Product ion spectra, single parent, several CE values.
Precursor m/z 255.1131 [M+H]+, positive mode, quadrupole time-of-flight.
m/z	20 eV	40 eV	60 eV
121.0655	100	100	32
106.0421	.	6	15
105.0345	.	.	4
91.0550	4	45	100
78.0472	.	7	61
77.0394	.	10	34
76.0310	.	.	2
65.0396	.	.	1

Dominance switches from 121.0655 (C8H9O+) to 91.0550 (C7H7+) across the collision energy range.
Fragment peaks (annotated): 121.0655 C8H9O+; 106.0421 C7H6O+; 91.0550 C7H7+; 78.0472 C6H6+; 77.0394 C6H5+. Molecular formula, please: C15H14N2O2. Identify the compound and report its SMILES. COc1cccc(Cn2ccc(C)c(C#N)c2=O)c1. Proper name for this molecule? 1-[(3-methoxyphenyl)methyl]-4-methyl-2-oxo-1,2-dihydropyridine-3-carbonitrile.
